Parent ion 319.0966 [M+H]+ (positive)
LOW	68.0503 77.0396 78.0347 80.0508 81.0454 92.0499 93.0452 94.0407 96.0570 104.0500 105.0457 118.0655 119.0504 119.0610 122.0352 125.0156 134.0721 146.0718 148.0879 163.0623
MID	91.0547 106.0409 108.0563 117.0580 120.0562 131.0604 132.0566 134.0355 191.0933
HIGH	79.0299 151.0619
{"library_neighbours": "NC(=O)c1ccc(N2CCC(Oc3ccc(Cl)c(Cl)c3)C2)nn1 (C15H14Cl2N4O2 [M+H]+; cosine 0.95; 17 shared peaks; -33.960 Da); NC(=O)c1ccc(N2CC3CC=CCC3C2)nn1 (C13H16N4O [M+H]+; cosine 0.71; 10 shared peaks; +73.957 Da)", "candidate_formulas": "C18H16F2OS (+1.0 ppm), C15H15ClN4O2 (+3.0 ppm), C13H19O7P (+7.8 ppm); 74 CHNOPSFCl formulas within 10 ppm", "formula": "C15H15ClN4O2", "fragments": "191.0933 C9H11N4O+; 151.0619 C6H7N4O+; 134.0355 C6H4N3O+; 131.0604 C8H7N2+; 120.0562 C6H6N3+; 108.0563 C5H6N3+; 91.0547 C7H7+; 79.0299 C4H3N2+", "smiles": "NC(=O)c1ccc(N2CCC(Oc3cccc(Cl)c3)C2)nn1", "instrument": "Bruker timsTOF Pro 2", "collision_energy": "60 eV"}
